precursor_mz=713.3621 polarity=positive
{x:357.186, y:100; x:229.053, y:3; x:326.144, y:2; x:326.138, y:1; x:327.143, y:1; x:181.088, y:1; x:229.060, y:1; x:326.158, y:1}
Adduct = [2M+H]+
Formula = C17H28N2O4S
Smiles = CCOc1ccc(S(=O)(=O)N2CCCC(CNC)C2)cc1OCC
Instrument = Bruker timsTOF Pro 2
Collision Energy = stepped 20/40/60 eV
Ccs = 271.9
